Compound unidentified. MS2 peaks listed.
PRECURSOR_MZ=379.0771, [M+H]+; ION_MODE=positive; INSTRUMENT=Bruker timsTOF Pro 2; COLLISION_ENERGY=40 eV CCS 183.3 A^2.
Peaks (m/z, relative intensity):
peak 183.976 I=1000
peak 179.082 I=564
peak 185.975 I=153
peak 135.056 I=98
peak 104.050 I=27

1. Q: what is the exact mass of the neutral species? 378.0691
2. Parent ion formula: C16H20BrN4O2+
3. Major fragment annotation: 183.976 C7H7BrN+; 179.082 C9H11N2O2+; 135.056 C7H7N2O+
4. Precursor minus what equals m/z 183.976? C9H13N3O2
5. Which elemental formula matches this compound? C16H19BrN4O2
6. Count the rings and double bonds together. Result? 9
7. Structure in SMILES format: C(Cc1ccncc1Br)NC(=O)c1n[nH]c2c1CC(C)OC2C
